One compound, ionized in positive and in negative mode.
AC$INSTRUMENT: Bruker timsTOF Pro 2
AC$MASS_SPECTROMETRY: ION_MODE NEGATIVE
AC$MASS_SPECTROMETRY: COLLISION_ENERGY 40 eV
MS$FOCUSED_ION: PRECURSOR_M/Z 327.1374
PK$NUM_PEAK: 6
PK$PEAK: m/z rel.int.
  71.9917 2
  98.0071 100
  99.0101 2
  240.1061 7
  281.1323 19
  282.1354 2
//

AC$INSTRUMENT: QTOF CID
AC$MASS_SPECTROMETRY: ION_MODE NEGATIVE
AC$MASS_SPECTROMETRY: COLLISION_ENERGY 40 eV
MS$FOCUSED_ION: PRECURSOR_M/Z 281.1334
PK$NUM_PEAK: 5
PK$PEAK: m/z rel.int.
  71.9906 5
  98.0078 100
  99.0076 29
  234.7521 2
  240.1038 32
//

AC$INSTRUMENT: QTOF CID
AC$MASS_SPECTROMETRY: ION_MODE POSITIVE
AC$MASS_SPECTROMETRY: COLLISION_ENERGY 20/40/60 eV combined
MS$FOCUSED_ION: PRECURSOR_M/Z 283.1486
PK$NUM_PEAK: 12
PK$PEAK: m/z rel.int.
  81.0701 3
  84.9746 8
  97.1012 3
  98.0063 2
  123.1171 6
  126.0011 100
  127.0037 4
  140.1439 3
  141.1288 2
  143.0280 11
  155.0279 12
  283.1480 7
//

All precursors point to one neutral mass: 282.1392 from 327.1374 as [M+HCOO]-, 282.1407 from 281.1334 as [M-H]-, 282.1413 from 283.1486 as [M+H]+.
formula	C14H22N2O2S
fragments	from the [M+HCOO]- precursor, 281.1323 C14H21N2O2S-; 240.1061 C12H18NO2S-; 98.0071 C4H4NS-
smiles	Cc1nscc1C(=O)NCC1CCOC1C(C)(C)C
name	N-{[(2S,3R)-2-tert-butyloxolan-3-yl]methyl}-3-methyl-1,2-thiazole-4-carboxamide
